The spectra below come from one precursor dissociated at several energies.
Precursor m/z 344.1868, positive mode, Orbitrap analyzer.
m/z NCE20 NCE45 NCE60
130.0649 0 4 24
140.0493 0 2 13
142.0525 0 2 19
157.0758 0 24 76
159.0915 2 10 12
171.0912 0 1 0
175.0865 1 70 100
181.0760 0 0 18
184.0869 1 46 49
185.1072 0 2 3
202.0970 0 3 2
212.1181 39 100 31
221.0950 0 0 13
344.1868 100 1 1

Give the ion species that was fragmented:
[M+H]+
What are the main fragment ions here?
212.1181 C13H14N3+, 184.0869 C11H10N3+, 181.0760 C12H9N2+, 159.0915 C10H11N2+, 157.0758 C10H9N2+, 142.0525 C9H6N2+, 140.0493 C10H6N+, 130.0649 C9H8N+
Which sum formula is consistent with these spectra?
C21H21N5
Structure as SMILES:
Cc1nc2ccccc2n1C1CN(c2nc3c(cc2C#N)CCCC3)C1
